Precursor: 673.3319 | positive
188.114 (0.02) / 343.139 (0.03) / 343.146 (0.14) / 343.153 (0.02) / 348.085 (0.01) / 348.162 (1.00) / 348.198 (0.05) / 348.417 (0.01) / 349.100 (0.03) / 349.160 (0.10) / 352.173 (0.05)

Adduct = [2M+Na]+
Formula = C17H27NO3S
Smiles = O=C(C1CC12CCS(=O)(=O)CC2)N1CCCC1C1CCCC1
Instrument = Bruker timsTOF Pro 2
Collision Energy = 60 eV
Ccs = 253.7
